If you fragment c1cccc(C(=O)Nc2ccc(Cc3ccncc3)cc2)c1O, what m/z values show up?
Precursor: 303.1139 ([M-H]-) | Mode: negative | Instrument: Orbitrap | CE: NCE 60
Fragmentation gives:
strong (>30%): 183.092 [C12H11N2-] 93.034 [C6H5O-]
medium (5-30%): 122.060 [C7H8NO-]
weak (<5%): 303.113 [C19H15N2O2-] 209.071 [C13H9N2O-] 41.998 [CNO-]
